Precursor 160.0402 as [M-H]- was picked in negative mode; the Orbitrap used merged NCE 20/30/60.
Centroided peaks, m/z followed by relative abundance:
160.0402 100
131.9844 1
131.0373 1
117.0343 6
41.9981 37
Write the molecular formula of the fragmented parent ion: C9H6NO2-. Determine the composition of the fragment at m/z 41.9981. CNO-. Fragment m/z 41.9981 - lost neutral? C8H6O. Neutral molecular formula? C9H7NO2. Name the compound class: Organoheterocyclic compounds / Isoquinolines and derivatives. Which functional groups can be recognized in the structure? phenol, benzene ring, pyridine. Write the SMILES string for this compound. O=c1[nH]ccc2c(O)cccc12. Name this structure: 1,5-isoquinolinediol.
